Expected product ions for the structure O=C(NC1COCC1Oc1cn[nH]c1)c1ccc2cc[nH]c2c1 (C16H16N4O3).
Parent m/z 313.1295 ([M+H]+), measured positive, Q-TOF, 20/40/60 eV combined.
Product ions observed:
strong (>30%): 144.045 116.050
medium (5-30%): 313.131 89.039
weak (<5%): 213.103
CCS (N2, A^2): 169.3
